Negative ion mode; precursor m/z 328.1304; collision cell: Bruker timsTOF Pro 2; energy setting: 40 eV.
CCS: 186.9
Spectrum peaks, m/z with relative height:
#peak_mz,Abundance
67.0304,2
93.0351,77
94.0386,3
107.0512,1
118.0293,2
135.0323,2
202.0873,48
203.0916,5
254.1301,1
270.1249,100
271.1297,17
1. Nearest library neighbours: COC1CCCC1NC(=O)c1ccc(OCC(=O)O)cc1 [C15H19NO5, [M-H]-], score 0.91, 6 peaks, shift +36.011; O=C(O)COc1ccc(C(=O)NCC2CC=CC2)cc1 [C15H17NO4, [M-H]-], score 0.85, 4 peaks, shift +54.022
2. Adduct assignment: [M-H]-
3. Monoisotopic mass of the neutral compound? 329.1376
4. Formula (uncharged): C17H19N3O4
5. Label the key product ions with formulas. 270.1249 C15H16N3O2-, 202.0873 C12H12NO2-, 93.0351 C6H5O-
6. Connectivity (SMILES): c1ccnn1C1CCCC1NC(=O)c1ccc(OCC(=O)O)cc1
